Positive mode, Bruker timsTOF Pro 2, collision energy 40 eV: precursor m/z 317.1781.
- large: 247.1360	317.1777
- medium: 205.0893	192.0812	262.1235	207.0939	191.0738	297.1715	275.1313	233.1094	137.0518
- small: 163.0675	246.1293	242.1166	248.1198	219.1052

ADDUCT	[M+H]+
FORMULA	C17H21FN4O
SMILES	C(C)CC(=O)Nc1cc(-c2nnc3n2CCCCC3)ccc1F
NAME	N-(2-fluoro-5-{5H,6H,7H,8H,9H-[1,2,4]triazolo[4,3-a]azepin-3-yl}phenyl)butanamide
